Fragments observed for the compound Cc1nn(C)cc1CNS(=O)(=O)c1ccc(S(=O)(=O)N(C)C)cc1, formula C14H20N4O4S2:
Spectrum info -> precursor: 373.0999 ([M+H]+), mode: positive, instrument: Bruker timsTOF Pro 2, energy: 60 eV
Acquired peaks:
large, 30-100% at m/z 97.077; 109.077.
medium, 5-30% at m/z 80.050; 83.061; 93.045; 107.062; 110.072; 124.087.
small, 0-5% at m/z 75.025; 76.032; 82.066; 105.058; 108.081; 136.076; 139.994; 184.043.
